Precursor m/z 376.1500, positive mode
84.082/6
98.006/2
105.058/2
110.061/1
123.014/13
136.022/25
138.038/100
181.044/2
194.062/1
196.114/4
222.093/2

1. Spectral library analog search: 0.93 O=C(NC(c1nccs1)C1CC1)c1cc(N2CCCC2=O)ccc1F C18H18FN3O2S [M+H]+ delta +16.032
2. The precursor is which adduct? [M+H]+
3. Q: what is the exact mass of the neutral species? 375.1417
4. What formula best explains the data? C19H22FN3O2S
5. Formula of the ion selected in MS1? C19H23FN3O2S+
6. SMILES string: O=C(NC(c1nccs1)C1CC1)N1CCC(Oc2ccc(F)cc2)CC1
7. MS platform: Bruker timsTOF Pro 2
8. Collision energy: 40 eV
9. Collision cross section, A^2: 192.7
